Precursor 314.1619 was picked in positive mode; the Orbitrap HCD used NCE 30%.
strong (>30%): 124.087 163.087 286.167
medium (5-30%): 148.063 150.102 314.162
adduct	[M+H]+
formula	C16H19N5O2
fragments	286.167 C15H20N5O+; 163.087 C9H11N2O+; 150.102 C8H12N3+; 148.063 C8H8N2O+; 124.087 C6H10N3+
neutral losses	CO (carbon monoxide) to 286.167
groups	lactam; methoxy; pyridine; piperazine; pyrimidine
smiles	COc1cc(N2CCN(c3nc(C)cc(C)n3)CC2=O)ccn1
